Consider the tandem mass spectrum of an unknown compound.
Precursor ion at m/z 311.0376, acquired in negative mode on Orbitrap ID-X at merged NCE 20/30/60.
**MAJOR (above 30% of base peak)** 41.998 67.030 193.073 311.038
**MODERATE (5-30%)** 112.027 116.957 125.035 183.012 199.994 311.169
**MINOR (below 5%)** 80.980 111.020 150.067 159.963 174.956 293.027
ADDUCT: [M-H]-
FORMULA: C12H13ClN4O2S
SMILES: CC(Cn1cccn1)(NC(=O)c1cscc1Cl)C(N)=O
NAME: 2-[(4-chlorothiophen-3-yl)formamido]-2-methyl-3-(1H-pyrazol-1-yl)propanamide
